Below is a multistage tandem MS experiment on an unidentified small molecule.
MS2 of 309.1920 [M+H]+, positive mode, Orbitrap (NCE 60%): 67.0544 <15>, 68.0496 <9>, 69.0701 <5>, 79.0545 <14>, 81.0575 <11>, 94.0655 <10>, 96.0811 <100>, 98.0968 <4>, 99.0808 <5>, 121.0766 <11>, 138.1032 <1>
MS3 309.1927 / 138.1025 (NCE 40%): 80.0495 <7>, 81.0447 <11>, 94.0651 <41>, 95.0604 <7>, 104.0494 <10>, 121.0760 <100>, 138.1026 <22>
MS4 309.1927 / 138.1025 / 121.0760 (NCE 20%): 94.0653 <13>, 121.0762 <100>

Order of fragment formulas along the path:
C15H25N4O3+, minus C8H13NO3 gives C7H12N3+, minus H3N gives C7H9N2+
Assigned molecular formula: C15H24N4O3. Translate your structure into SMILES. COCC1(O)CCN(C(=O)NC2CCc3[nH]ncc3C2)CC1.
